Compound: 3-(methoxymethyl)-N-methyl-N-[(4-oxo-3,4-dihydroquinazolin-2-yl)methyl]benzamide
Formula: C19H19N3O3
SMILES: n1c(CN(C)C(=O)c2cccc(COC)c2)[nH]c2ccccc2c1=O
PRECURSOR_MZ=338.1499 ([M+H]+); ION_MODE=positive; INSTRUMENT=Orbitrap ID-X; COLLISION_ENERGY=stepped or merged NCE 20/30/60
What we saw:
89.038, 33 <C7H5+>; 91.054, 11 <C7H7+>; 107.049, 9 <C7H7O+>; 119.049, 9 <C8H7O+>; 121.064, 8 <C8H9O+>; 149.059, 100 <C9H9O2+>; 306.124, 6 <C18H16N3O2+>; 338.149, 8 <C19H20N3O3+>
